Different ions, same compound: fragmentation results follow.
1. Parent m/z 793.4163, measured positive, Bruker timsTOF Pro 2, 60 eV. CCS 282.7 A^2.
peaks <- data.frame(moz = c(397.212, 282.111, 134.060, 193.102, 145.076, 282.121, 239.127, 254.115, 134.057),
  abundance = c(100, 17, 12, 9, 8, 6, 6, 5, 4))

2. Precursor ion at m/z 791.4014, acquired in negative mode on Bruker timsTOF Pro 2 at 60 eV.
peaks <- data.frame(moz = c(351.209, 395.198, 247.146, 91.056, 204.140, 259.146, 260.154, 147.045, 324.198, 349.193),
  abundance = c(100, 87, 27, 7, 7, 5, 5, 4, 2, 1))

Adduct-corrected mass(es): 396.2045 from 793.4163 as [2M+H]+, 396.2043 from 791.4014 as [2M-H]-.
FORMULA: C23H28N2O4
FRAGMENTS: from the [2M+H]+ precursor, 397.212 C23H29N2O4+, 282.111 C17H16NO3+, 145.076 C9H9N2+, 134.060 C8H8NO+
SMILES: CC1CN(Cc2ccc(C(=O)NC(Cc3ccccc3)C(=O)O)cc2)CC(C)O1
